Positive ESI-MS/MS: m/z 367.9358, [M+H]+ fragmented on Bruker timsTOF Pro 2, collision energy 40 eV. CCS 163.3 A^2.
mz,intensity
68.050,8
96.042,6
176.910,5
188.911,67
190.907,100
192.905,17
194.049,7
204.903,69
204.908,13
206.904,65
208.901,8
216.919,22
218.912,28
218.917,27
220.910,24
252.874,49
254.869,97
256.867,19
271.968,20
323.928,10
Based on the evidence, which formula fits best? C11H11BrClNO4S
functional_groups: carboxylic acid, sulfonamide, benzene ring, pyrrolidine, aryl chloride, aryl bromide
Canonical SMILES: C1CN(S(=O)(=O)c2ccc(Br)cc2Cl)CC1C(=O)O
